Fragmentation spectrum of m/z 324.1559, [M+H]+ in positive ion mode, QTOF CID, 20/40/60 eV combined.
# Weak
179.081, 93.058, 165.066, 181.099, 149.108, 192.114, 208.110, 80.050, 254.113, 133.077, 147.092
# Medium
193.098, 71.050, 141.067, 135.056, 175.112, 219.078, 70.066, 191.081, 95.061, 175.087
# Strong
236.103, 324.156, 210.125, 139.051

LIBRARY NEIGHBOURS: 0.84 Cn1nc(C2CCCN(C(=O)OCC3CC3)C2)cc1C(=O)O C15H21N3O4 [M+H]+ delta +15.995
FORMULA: C15H21N3O5
PRECURSOR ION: C15H22N3O5+
FRAGMENTS: 236.103 C11H14N3O3+, 210.125 C10H16N3O2+, 139.051 C6H7N2O2+
GROUPS: carboxylic acid; carbamate; piperidine; pyrazole
SMILES: Cn1nc(C2CCCN(C(=O)OC3CCOC3)C2)cc1C(=O)O
NAME: 1-methyl-3-{1-[(oxolan-3-yloxy)carbonyl]piperidin-3-yl}-1H-pyrazole-5-carboxylic acid
